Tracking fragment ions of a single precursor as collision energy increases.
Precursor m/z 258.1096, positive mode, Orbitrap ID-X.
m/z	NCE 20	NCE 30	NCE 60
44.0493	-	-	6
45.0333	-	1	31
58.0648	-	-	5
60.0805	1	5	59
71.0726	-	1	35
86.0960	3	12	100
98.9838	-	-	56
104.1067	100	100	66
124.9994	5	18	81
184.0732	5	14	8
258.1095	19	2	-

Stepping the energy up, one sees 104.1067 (C5H14NO+) lose its lead to 86.0960 (C5H12N+).
adduct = [M]+
fragments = 184.0732 C5H15NO4P+; 124.9994 C2H6O4P+; 104.1067 C5H14NO+; 98.9838 H4O4P+; 86.0960 C5H12N+; 71.0726 C4H9N+; 60.0805 C3H10N+; 45.0333 C2H5O+
formula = C8H21NO6P+
class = Glycerophospholipids / Glycerophosphocholines
smiles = C[N+](C)(C)CCOP(=O)(O)OCC(O)CO
name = Choline Alfoscerate
